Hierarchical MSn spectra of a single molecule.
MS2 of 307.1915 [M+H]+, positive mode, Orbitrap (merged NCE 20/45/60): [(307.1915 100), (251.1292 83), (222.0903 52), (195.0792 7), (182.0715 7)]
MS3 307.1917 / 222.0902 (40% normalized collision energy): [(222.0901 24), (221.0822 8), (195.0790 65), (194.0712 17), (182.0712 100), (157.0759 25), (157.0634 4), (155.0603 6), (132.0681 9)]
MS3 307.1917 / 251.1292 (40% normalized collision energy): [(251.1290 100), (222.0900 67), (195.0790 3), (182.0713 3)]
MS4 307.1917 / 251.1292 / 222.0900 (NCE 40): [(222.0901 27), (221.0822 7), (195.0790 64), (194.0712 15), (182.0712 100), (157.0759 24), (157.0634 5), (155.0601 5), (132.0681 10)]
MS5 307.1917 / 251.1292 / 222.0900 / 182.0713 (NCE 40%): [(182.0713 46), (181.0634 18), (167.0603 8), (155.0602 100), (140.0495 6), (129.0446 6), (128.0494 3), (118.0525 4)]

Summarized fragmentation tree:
C19H23N4+, minus C6H13 gives C13H10N4+
C19H23N4+, minus C4H8 gives C15H15N4+, minus C2H5 gives C13H10N4+, minus C2H2N gives C11H8N3+
Q: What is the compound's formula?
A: C19H22N4
Q: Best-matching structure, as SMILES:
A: CCCc1cc(NC(C)CC)n2c(nc3ccccc32)c1C#N
